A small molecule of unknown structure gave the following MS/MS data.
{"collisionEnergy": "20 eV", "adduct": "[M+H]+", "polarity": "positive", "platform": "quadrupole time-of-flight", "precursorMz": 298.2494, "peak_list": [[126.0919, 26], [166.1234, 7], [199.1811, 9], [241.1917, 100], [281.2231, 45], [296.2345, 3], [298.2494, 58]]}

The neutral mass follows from [M+H]+ as 298.2494 - 1.0073 = 297.2421 Da.
Even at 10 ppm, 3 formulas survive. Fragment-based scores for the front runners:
C16H31N3O2 +1.7 ppm, 100%
C9H28FN9O +6.9 ppm, 28%
C14H30F3N3 +9.9 ppm, 0%
Formula C16H31N3O2 matches the most product ion signal (+1.7 ppm, 3 rings plus double bonds).
Interpreting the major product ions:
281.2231 C16H29N2O2+, loss of ammonia (H3N)
241.1917 C13H25N2O2+, loss of C3H7N
199.1811 C11H23N2O+, loss of C5H9NO
166.1234 C10H16NO+, loss of C6H16N2O
126.0919 C7H12NO+, loss of C9H20N2O
All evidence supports C16H31N3O2 with the connectivity CC1CN(CC2CCCN2C(=O)CC(C)(C)N)CC(C)O1.
